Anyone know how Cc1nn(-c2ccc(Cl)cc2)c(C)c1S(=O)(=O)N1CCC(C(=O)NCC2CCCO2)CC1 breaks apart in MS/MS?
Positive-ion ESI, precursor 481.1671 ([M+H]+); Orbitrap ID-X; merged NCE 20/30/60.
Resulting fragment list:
67.0541: 11 "C5H7+"; 85.0646: 21 "C5H9O+"; 102.0911: 14 "C5H12NO+"; 152.0260: 72; 152.1068: 11 "C9H14NO+"; 195.1491: 100 "C11H19N2O+"; 205.0526: 18 "C11H10ClN2+"; 269.0147: 49 "C11H10ClN2O2S+"; 275.1065: 22; 352.0881: 26 "C16H19ClN3O2S+"; 380.0830: 14 "C17H19ClN3O3S+"; 481.1667: 52 "C22H30ClN4O4S+"
